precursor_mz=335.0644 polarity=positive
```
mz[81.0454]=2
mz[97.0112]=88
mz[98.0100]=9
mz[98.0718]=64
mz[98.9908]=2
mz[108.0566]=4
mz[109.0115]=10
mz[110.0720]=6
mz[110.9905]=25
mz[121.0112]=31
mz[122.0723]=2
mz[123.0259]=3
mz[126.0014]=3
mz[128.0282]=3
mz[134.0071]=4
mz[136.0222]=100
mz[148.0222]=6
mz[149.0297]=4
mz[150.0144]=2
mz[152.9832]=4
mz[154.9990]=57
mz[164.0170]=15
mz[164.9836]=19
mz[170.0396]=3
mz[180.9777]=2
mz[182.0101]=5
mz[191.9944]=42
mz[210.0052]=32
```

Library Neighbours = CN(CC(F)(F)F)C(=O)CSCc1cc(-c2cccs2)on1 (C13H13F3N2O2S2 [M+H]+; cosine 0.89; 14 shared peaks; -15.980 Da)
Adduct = [M+H]+
Neutral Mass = 334.0558
Formula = C14H14N4O2S2
Precursor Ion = C14H15N4O2S2+
Fragments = 210.0052 C9H8NOS2+, 191.9944 C9H6NS2+, 136.0222 C7H6NS+, 110.9905 C5H3OS+, 98.0718 C4H8N3+
Rdbe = 10
Smiles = s1cccc1-c1cc(CSCC(=O)Nc2cc(C)n[nH]2)no1
Instrument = Bruker timsTOF Pro 2
Collision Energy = 40 eV
